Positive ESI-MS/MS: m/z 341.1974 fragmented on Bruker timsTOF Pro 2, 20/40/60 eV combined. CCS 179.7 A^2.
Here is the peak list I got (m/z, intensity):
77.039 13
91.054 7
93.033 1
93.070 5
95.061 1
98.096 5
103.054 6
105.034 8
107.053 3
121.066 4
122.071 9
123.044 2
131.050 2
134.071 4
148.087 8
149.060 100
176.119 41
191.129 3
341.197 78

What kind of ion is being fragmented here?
[M+H]+
Calculate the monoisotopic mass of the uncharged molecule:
340.1899
Candidate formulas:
C11H26ClFN8O (-0.3 ppm), C19H24N4O2 (+0.6 ppm), C11H28N6O4S (+2.5 ppm), C16H25FN4O3 (-2.8 ppm); 36 CHNOPSFCl formulas within 10 ppm
Formula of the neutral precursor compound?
C19H24N4O2
Precursor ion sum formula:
C19H25N4O2+
Rings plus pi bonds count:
10
Inferred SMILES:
Cc1ccc(N2CCCC(NCc3cccc4c3OCCO4)C2)nn1
